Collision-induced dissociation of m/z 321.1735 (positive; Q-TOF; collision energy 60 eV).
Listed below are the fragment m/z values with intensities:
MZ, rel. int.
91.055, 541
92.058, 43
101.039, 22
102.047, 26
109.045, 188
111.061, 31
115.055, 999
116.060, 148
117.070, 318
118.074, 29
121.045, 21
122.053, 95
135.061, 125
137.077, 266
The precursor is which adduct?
[M+H]+
Exact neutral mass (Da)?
320.1649
Major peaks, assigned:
137.077 C9H10F+, 135.061 C9H8F+, 117.070 C9H9+, 109.045 C7H6F+, 91.055 C7H7+
How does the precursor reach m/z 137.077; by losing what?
C7H12N4O2
Which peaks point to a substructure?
109.045 = fluorobenzyl; 91.055 = benzyl/tropylium
Molecular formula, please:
C16H21FN4O2
Name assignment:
3-[3-(dimethylamino)-1,2,4-oxadiazol-5-yl]-N-[(1R)-1-(3-fluoro-4-methylphenyl)ethyl]propanamide
Structural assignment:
Cc1ccc(C(C)NC(=O)CCc2nc(N(C)C)no2)cc1F
